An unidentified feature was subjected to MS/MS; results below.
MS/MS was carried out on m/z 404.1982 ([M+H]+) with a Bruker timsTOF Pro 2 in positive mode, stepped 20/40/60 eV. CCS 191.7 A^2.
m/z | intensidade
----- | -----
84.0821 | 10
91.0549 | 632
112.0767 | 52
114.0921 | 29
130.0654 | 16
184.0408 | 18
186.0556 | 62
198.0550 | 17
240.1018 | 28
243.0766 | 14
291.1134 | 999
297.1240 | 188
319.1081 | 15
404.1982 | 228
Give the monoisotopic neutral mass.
403.1896
Assign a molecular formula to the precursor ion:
C24H26N3O3+
Major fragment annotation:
297.1240 C17H17N2O3+, 291.1134 C18H15N2O2+, 186.0556 C11H8NO2+, 112.0767 C6H10NO+, 91.0549 C7H7+
Formula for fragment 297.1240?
C17H17N2O3+
Product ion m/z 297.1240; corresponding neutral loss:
C7H9N
Informative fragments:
91.0549 = benzyl/tropylium
What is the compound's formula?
C24H25N3O3
From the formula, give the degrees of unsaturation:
14
List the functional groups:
amide; lactam; benzene ring
Proposed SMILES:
CN(CC1CC1)C(=O)C12CCC(=O)N1c1ccccc1C(=O)N2Cc1ccccc1
